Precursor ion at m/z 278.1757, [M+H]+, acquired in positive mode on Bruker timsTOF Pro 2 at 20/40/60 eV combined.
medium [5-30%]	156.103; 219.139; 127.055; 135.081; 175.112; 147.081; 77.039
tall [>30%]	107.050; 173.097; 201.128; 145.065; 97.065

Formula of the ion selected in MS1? C16H24NO3+. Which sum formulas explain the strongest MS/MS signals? 201.128 C14H17O+; 173.097 C12H13O+; 145.065 C10H9O+; 107.050 C7H7O+; 97.065 C6H9O+. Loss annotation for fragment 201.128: C2H7NO2. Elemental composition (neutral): C16H23NO3. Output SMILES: CCOc1ccc(C2(CNC(C)=O)CCOCC2)cc1.
